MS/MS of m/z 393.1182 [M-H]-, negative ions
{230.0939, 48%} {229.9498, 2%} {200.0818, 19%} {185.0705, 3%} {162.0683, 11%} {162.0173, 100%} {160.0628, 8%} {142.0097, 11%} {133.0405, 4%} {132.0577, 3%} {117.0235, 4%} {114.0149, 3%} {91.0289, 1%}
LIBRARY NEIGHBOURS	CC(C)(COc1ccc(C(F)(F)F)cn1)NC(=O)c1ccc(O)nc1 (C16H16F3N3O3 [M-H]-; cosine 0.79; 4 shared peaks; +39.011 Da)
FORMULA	C18H17F3N4O3
PRECURSOR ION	C18H16F3N4O3-
FRAGMENTS	230.0939 C12H12N3O2-, 200.0818 C11H10N3O-, 162.0173 C6H3F3NO-, 160.0628 C9H8N2O-, 133.0405 C7H5N2O-
GROUPS	amide, pyridine, trifluoromethyl
SMILES	O=C(NCCOc1ncccc1C(F)(F)F)c1ccnc(NC(=O)C2CC2)c1
INSTRUMENT	Bruker timsTOF Pro 2
COLLISION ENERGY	40 eV
CCS	200.1
